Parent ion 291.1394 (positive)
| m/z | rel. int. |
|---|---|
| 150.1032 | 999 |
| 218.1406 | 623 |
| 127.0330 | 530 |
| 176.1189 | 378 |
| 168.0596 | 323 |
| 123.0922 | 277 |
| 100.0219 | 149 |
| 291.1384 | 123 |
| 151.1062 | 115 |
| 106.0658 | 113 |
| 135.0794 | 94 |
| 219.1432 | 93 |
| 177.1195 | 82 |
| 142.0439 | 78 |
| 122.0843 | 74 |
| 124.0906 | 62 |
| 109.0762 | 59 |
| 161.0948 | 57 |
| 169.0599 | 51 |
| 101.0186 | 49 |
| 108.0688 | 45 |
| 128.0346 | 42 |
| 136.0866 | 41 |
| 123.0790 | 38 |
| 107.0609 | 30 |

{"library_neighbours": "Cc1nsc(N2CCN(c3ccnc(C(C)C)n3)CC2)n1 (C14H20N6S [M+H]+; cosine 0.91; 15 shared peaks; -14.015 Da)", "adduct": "[M+H]+", "formula": "C13H18N6S", "smiles": "CCc1cc(N2CCN(c3nc(C)ns3)CC2)ncn1", "name": "4-ethyl-6-[4-(3-methyl-1,2,4-thiadiazol-5-yl)piperazin-1-yl]pyrimidine", "instrument": "Bruker timsTOF Pro 2", "collision_energy": "40 eV", "ccs": "171.9"}
